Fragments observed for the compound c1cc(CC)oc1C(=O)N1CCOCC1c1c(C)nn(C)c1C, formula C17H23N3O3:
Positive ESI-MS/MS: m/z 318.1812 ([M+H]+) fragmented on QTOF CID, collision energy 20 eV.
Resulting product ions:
111.092	6
123.045	49
153.103	5
166.087	27
208.097	70
318.182	100
